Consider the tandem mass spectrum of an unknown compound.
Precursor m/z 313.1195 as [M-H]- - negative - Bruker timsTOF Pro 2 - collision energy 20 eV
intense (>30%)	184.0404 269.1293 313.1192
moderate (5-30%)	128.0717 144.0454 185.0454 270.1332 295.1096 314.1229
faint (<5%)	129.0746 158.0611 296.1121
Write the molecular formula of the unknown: C17H18N2O4. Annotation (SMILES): O=C(O)C1CCCCN1C(=O)Cn1ccc(=O)c2ccccc21. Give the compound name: 1-[2-(4-oxo-1,4-dihydroquinolin-1-yl)acetyl]piperidine-2-carboxylic acid.
